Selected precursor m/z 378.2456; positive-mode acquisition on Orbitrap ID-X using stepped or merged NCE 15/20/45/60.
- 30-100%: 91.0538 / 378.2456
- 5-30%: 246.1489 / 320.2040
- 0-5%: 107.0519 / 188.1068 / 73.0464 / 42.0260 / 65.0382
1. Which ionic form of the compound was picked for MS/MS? [M+H]+
2. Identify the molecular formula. C21H35NO3Si
3. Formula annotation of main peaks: 320.2040 C18H30NO2Si+; 246.1489 C15H20NO2+; 91.0538 C7H7+
4. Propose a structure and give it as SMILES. CC1(C)OC2CN(Cc3ccccc3)C(CO[Si](C)(C)C(C)(C)C)C2O1
